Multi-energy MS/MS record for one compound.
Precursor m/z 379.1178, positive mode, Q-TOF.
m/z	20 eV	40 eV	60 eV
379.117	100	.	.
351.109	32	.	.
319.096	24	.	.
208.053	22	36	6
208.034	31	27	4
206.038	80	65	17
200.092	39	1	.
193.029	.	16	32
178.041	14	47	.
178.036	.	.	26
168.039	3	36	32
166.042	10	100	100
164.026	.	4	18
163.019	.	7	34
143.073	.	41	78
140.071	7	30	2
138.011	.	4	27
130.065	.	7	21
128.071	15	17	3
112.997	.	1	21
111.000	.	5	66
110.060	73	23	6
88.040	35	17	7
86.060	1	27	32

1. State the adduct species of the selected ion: [M+H]+
2. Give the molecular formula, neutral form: C17H19ClN4O4
3. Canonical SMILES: CCc1c(C(=O)N2CCOC(CC(=O)O)C2)nnn1-c1cccc(Cl)c1
